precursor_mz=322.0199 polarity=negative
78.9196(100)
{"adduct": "[M-H]-", "formula": "C13H14BrN3O2", "fragments": "78.9196 Br-", "smiles": "CN(Cc1ccc(Br)o1)C(=O)c1cc(C2CC2)[nH]n1", "instrument": "Bruker timsTOF Pro 2", "collision_energy": "stepped 20/40/60 eV", "ccs": "171.2"}
